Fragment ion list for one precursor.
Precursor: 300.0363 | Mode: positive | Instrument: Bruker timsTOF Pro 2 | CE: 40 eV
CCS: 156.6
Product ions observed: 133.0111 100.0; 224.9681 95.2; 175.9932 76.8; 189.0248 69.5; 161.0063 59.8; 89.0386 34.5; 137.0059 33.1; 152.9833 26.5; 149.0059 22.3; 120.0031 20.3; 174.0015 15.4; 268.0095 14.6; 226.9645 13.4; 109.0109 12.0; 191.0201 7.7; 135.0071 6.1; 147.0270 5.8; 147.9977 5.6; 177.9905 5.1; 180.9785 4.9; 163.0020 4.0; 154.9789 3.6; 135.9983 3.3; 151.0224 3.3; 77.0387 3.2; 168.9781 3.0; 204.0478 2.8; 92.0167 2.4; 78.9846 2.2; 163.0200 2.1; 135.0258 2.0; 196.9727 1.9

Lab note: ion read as [M+H]+, so M = 300.0363 - 1.0073 = 299.0290 Da.
My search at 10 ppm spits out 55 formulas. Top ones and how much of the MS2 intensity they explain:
C10H7F2N5O2S +0.6 ppm, 98%
C12H13NO4S2 +1.4 ppm, 98%
C8H9F3N3O4P +2.5 ppm, 97%
C7H8F3N5O3S -3.2 ppm, 98%
C10H10FN5OS2 -6.9 ppm, 96%
Rather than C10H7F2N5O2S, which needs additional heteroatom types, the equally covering C12H13NO4S2 is selected (+1.4 ppm, RDBE 7).
Formulas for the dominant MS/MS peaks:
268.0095 C11H10NO3S2+, loss of methanol (CH4O)
224.9681 C9H5O3S2+, loss of C3H9NO
175.9932 C9H4O2S+, loss of C3H10NO2S
161.0063 C9H5OS+, loss of C3H9NO3S
152.9833 C7H5S2+, loss of C5H9NO4
149.0059 C8H5OS+, loss of C4H9NO3S
147.9977 C8H4OS+, loss of C4H10NO3S
147.0270 C9H7S+, loss of C3H7NO4S
133.0111 C8H5S+, loss of C4H9NO4S
Substructures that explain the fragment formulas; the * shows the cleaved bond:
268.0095 *C(=O)c1sc2ccccc2c1S(=O)(=O)N(C)C
224.9681 *C(=O)c1sc2ccccc2c1S(*)(=O)=O
175.9932 *OC(=O)c1sc2ccccc2c1*
161.0063 *C(=O)c1sc2ccccc2c1*
Taken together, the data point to COC(=O)c1sc2ccccc2c1S(=O)(=O)N(C)C (C12H13NO4S2).
